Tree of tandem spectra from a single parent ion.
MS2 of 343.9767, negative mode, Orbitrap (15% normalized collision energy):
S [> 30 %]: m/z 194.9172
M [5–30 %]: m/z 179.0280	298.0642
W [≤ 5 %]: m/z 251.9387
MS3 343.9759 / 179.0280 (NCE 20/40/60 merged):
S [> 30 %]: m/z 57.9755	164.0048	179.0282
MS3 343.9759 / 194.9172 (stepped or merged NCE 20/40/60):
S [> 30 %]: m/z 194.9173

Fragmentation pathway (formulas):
C13H9Cl3N3O2-, minus C7H7N3O gives C6H2Cl3O-
Adduct: [M-H]-
Formula: C13H10Cl3N3O2
Smiles: O=C(COc1c(Cl)cc(Cl)cc1Cl)NN=Cc1ccc[nH]1
